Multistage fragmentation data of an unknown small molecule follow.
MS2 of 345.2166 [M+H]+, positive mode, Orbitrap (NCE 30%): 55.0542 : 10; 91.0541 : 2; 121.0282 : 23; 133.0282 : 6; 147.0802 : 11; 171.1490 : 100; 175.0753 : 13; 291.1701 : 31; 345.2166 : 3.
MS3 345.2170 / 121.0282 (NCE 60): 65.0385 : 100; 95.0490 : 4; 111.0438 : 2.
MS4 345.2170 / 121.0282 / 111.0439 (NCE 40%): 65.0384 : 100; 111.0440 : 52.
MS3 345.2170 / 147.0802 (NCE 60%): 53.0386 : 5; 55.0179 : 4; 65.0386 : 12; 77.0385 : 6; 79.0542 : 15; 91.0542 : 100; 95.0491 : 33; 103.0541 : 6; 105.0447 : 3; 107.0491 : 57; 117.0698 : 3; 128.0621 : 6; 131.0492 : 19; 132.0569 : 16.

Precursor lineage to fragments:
C20H29N2O3+, minus C13H24N2O gives C7H5O2+
C20H29N2O3+, minus C10H18N2O2 gives C10H11O+
FORMULA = C20H28N2O3
SMILES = O=C(c1ccccc1OCC1CC1)N1CCN(C2CCOCC2)CC1
